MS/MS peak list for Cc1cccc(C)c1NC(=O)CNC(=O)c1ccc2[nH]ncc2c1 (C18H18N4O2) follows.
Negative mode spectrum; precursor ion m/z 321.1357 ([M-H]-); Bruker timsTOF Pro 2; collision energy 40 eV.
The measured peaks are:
116.038: 6 / 117.047: 81 / 120.083: 60 / 129.047: 3 / 130.066: 7 / 142.042: 29 / 145.041: 6 / 155.049: 2 / 156.057: 31 / 159.093: 49 /
160.051: 6 / 172.052: 34 / 174.066: 6 / 177.103: 100 / 200.047: 11 / 321.135: 5
Ion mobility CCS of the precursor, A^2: 185.2
